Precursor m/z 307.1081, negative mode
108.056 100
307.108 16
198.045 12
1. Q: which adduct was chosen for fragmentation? [M-H]-
2. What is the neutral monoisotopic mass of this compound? 308.1152
3. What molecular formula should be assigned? C13H17ClN6O
4. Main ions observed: 198.045 C8H9ClN3O-; 108.056 C5H6N3-
5. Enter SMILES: CC(C)c1ncc(Cl)c(C(=O)NC(C)(C)c2nnc[nH]2)n1
6. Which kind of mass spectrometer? Bruker timsTOF Pro 2
7. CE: 20 eV
8. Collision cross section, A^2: 188.9
